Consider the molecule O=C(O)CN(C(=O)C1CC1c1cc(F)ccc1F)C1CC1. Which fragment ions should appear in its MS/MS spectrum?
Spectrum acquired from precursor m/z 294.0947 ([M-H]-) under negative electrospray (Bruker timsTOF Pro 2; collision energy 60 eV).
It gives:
>30%:
93.014	132.038	158.041
5-30%:
73.008	107.030	111.025	113.022	113.042	125.041	131.031	133.046	145.047	151.037	159.025	179.030	186.036	199.044
<5%:
127.037	161.041	175.045
CCS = 167.3
